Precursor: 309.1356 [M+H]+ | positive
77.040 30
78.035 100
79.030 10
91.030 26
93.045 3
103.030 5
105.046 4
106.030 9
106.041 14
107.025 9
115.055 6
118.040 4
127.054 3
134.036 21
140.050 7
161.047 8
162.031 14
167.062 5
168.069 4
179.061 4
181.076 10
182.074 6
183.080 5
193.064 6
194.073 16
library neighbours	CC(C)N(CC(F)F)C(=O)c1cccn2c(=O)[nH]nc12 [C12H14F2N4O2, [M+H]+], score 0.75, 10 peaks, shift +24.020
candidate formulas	C11H22Cl2N6 (+0.1 ppm), C17H16N4O2 (+3.2 ppm), C12H17ClN8 (+6.0 ppm), C10H21FN6S2 (+9.8 ppm); 36 CHNOPSFCl formulas within 10 ppm
formula	C17H16N4O2
diagnostic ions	77.040 = phenyl
name	N-(cyclopropylmethyl)-3-oxo-N-phenyl-2H,3H-[1,2,4]triazolo[4,3-a]pyridine-8-carboxamide
smiles	c1ccc(C(=O)N(CC2CC2)c2ccccc2)c2n[nH]c(=O)n12
instrument	Bruker timsTOF Pro 2
collision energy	60 eV
ccs	172.7
